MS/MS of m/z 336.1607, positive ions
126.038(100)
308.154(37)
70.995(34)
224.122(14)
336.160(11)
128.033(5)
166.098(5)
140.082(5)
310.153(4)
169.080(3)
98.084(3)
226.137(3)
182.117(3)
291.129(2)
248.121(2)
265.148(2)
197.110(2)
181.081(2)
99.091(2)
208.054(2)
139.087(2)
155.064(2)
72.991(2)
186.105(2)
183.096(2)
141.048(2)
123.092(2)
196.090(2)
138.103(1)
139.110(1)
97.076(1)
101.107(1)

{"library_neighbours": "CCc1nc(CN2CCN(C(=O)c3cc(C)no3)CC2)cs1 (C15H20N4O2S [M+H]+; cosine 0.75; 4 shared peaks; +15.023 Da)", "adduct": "[M+H]+", "formula": "C14H21N7OS", "name": "1-{4-[(2-ethyl-1,3-thiazol-4-yl)methyl]-1,4-diazepan-1-yl}-2-(1H-1,2,3,4-tetrazol-1-yl)ethan-1-one", "smiles": "CCc1nc(CN2CCCN(C(=O)Cn3cnnn3)CC2)cs1", "instrument": "Bruker timsTOF Pro 2", "collision_energy": "20/40/60 eV combined", "ccs": "169.5"}
